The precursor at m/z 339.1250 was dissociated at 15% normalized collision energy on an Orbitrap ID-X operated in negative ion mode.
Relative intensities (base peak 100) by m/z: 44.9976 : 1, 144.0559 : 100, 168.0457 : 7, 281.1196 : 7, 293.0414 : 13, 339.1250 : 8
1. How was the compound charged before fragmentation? [M-H]-
2. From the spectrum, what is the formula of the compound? C18H17FN4O2
3. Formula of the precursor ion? C18H16FN4O2-
4. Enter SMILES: O=C(COc1ccc(F)cc1)NCCn1cc(-c2ccncc2)cn1
